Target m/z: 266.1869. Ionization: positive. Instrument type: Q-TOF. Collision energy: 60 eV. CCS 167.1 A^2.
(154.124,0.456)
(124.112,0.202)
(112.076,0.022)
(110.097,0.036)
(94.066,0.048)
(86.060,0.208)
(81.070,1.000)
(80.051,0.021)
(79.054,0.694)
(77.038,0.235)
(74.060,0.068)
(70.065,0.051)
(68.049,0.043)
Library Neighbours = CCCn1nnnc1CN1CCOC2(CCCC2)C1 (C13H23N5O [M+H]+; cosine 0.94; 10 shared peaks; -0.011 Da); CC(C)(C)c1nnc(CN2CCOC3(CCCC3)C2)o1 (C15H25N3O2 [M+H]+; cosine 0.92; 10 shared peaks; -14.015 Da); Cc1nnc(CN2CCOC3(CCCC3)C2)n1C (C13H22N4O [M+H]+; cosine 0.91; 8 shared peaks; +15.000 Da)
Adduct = [M+H]+
Neutral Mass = 265.1790
Formula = C14H23N3O2
Fragments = 154.124 C9H16NO+, 86.060 C4H8NO+, 81.070 C6H9+, 79.054 C6H7+, 77.038 C6H5+
Smiles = CC(C)c1nnc(CN2CCOC3(CCCC3)C2)o1
